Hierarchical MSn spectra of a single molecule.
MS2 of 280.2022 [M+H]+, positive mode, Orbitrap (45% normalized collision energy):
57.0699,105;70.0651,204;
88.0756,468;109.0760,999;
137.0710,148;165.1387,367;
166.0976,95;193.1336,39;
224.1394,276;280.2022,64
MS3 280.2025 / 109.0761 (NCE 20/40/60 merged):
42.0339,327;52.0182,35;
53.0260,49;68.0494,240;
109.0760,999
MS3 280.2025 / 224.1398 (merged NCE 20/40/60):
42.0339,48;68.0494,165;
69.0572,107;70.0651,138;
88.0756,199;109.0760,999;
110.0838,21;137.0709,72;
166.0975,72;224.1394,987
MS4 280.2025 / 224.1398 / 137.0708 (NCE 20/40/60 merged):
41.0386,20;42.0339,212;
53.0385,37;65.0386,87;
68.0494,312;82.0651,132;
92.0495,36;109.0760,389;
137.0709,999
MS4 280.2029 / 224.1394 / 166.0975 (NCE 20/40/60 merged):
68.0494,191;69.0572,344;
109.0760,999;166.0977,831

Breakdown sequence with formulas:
C15H26N3O2+, minus C9H17NO2 gives C6H9N2+
C15H26N3O2+, minus C4H8 gives C11H18N3O2+, minus C4H9NO gives C7H9N2O+
C15H26N3O2+, minus C4H8 gives C11H18N3O2+, minus C3H6O gives C8H12N3O+
1. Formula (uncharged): C15H25N3O2
2. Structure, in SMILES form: Cc1nn(CC(C)C)c(C)c1CC(=O)N1CC(C)(O)C1
